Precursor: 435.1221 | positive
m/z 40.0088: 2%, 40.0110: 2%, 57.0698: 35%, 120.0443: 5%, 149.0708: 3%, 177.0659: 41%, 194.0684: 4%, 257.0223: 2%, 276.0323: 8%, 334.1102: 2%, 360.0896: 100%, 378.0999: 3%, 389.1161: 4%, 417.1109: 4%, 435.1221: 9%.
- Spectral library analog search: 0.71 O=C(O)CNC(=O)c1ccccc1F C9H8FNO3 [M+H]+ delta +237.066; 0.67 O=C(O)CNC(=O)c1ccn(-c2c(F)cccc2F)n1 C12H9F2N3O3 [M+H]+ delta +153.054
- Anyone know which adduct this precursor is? [M+H]+
- Calculate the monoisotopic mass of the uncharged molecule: 434.1148
- Neutral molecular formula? C20H22N2O7S
- Are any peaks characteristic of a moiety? 57.0698 = butyl cation
- Rings/DBs: 11
- Annotated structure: CC(C)(C)C(=O)Oc1ccc(S(=O)(=O)Nc2ccccc2C(=O)NCC(=O)O)cc1
- Which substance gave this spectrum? Sivelestat
- Instrument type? Orbitrap ID-X
- Which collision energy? NCE 15
